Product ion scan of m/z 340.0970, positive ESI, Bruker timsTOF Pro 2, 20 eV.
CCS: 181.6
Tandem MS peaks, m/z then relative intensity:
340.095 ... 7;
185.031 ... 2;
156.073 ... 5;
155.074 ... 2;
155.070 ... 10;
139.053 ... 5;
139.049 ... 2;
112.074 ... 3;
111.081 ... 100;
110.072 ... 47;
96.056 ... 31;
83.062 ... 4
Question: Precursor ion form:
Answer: [M+H]+
Question: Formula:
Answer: C14H17N3O5S
Question: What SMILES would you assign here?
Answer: CCOc1ccc(S(=O)(=O)NC(C(=O)O)c2ccnn2C)cc1
